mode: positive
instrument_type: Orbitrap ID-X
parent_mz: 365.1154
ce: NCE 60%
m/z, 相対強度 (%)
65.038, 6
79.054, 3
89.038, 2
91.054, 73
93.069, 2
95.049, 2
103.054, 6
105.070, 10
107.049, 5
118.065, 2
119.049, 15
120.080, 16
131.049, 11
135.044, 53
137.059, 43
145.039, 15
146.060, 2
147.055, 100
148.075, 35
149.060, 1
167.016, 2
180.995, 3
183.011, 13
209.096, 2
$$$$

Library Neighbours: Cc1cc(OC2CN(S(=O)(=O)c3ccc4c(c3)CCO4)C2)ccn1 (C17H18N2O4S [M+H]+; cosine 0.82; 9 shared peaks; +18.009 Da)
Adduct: [M+NH4]+
Candidate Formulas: C18H18FNOS2 (+0.5 ppm), C18H10FN5O2 (-0.8 ppm), C20H14ClN3O (-2.8 ppm), C17H17NO5S (-3.4 ppm); 46 CHNOPSFCl formulas within 5 ppm
Formula: C17H17NO5S
Fragments: 183.011 C8H7O3S+, 148.075 C9H10NO+, 137.059 C8H9O2+, 135.044 C8H7O2+, 131.049 C9H7O+, 120.080 C8H10N+, 119.049 C8H7O+, 91.054 C7H7+
Diagnostic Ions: 91.054 = benzyl/tropylium
Smiles: O=C(O)c1cccc(CCNS(=O)(=O)c2ccc3c(c2)CCO3)c1
